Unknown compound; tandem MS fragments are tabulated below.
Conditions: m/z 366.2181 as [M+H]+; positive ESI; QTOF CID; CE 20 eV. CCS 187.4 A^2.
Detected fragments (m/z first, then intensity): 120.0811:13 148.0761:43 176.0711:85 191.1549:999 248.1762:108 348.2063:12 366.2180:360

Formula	C22H27N3O2
Smiles	Cc1cccc(N2CCN(C(=O)CNC(=O)Cc3ccccc3)CC2)c1C
Name	N-{2-[4-(2,3-dimethylphenyl)piperazin-1-yl]-2-oxoethyl}-2-phenylacetamide
